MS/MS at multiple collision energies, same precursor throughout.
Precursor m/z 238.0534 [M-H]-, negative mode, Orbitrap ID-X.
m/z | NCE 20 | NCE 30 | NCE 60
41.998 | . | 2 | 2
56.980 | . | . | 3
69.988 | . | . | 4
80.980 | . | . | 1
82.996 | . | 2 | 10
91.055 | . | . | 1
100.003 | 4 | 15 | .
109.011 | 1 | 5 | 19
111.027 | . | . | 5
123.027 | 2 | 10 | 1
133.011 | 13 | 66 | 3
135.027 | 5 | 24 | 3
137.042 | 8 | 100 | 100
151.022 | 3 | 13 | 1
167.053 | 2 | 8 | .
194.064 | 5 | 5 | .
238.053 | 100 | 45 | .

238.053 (C11H12NO3S-) rules the low-energy spectrum, and 137.042 (C8H9S-) rules the high-energy one.
FRAGMENTS: 151.022 C8H7OS-, 137.042 C8H9S-, 135.027 C8H7S-, 133.011 C8H5S-, 123.027 C7H7S-, 109.011 C6H5S-, 100.003 C3H2NO3-
FORMULA: C11H13NO3S
NAME: 2-(4,5,6,7-tetrahydro-1-benzothiophen-2-ylformamido)acetic acid
SMILES: O=C(O)CNC(=O)c1cc2c(s1)CCCC2
